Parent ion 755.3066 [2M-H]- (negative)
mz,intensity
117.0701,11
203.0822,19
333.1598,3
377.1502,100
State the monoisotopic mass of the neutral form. 378.1580. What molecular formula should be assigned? C22H22N2O4. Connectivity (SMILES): O=C(O)C1CN(C(=O)c2cccc(N3CCCC3=O)c2)CC1c1ccccc1. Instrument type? Bruker timsTOF Pro 2. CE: stepped 20/40/60 eV. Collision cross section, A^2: 275.7.
